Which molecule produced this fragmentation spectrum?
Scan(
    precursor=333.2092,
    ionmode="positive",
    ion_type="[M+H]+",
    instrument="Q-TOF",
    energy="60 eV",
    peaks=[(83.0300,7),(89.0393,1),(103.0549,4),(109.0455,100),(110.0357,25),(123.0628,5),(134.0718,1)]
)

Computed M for [M+H]+: 333.2092 - 1.0073 = 332.2019
formula_candidates=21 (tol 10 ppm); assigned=C18H25FN4O; error=+2.1 ppm; rdbe=8
MS2 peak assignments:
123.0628 C8H8F+, loss of C10H18N4O
110.0357 C4H4N3O+, loss of C14H22FN
109.0455 C7H6F+, loss of C11H20N4O; fluorobenzyl
Bond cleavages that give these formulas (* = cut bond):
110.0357 *C(=O)c1cnn(*)c1N
109.0455 *C(*)c1ccc(F)cc1
ID: CC(C)C(c1ccc(F)cc1)N(C)C(=O)c1cnn(C(C)C)c1N  FORMULA: C18H25FN4O
